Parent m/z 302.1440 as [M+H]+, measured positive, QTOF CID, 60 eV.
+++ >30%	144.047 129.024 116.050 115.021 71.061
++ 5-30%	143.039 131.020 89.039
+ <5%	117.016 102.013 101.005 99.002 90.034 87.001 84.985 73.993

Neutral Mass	301.1361
Precursor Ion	C15H20N5S+
Formula	C15H19N5S
Rdbe	9
Smiles	CC(C)n1c(SCc2ccccc2C#N)nnc1N(C)C
